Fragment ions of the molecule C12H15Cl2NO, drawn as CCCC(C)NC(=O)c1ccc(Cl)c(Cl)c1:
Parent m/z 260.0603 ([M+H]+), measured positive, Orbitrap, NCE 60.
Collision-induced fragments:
41.0384:13[C3H5+] 43.0540:18[C3H7+] 44.0128:83[CH2NO+] 162.9702:13 172.9545:100[C7H3Cl2O+]
